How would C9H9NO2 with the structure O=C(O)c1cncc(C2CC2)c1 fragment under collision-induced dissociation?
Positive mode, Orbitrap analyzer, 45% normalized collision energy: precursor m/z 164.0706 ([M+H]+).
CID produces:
Strong (> 30 %) | 91.0541,118.0650 [C8H8N+],120.0808 [C8H10N+],136.0757 [C8H10NO+],164.0707 [C9H10NO2+]
Medium (5–30 %) | 65.0385,80.0493 [C5H6N+],92.0494 [C6H6N+],93.0572 [C6H7N+],110.0600 [C6H8NO+],117.0573 [C8H7N+],162.0550
